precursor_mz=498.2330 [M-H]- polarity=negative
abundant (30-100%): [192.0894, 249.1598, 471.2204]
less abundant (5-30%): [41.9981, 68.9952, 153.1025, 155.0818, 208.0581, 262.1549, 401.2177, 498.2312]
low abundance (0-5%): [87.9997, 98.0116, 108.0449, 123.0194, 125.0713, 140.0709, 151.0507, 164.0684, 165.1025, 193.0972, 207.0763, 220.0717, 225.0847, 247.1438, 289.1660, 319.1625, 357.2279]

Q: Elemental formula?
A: C23H32F3N5O4
Q: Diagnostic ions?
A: 41.9981 = cyanate
Q: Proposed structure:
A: CC(C)(C)C(NC(=O)C(F)(F)F)C(=O)N1CC2C(C1C(=O)NC(C#N)CC1CCNC1=O)C2(C)C
Q: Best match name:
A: Nirmatrelvir
Q: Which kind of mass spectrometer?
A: Orbitrap ID-X
Q: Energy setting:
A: merged NCE 20/30/60
